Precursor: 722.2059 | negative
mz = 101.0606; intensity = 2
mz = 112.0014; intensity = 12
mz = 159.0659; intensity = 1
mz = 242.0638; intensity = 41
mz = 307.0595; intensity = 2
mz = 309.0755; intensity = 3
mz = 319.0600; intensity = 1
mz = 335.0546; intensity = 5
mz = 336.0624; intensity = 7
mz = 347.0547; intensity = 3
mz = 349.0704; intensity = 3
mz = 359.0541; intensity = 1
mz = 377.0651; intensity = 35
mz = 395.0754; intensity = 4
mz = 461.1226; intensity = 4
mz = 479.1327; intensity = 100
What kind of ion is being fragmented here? [M-H]-. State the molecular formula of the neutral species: C34H36F3NO13. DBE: 16. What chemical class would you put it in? Phenylpropanoids and polyketides / Anthracyclines. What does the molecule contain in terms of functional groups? ester, amide, ketone, phenol, alcohol, methoxy, benzene ring. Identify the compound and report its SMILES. CCCCC(=O)OCC(=O)C1(O)Cc2c(O)c3c(c(O)c2C(OC2CC(NC(=O)C(F)(F)F)C(O)C(C)O2)C1)C(=O)c1c(OC)cccc1C3=O. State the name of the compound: Valrubicin. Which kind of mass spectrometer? Orbitrap ID-X. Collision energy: 20% (normalized).
